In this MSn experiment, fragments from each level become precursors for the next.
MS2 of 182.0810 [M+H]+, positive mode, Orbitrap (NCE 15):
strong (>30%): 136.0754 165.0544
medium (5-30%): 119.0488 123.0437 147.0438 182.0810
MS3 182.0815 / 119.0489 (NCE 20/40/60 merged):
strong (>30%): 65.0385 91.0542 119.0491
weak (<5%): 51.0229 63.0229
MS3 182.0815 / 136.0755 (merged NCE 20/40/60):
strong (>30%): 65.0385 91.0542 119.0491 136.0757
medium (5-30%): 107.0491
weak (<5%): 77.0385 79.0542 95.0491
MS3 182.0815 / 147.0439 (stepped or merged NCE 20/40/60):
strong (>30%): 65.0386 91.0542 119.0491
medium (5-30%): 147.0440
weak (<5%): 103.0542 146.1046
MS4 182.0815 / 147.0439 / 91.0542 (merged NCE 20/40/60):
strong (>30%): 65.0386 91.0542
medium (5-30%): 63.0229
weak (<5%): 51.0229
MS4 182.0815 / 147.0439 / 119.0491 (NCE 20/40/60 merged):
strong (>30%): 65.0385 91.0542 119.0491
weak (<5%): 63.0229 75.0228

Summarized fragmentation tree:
C9H12NO3+, minus CH5NO2 gives C8H7O+
C9H12NO3+, minus CH2O2 gives C8H10NO+
C9H12NO3+, minus H5NO gives C9H7O2+, minus C2O2 gives C7H7+
C9H12NO3+, minus H5NO gives C9H7O2+, minus CO gives C8H7O+
Which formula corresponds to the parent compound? C9H11NO3. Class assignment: Carboxylic acids and derivatives / Amino acids, peptides, and analogues. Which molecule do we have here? L-tyrosine. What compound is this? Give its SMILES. NC(Cc1ccc(O)cc1)C(=O)O.
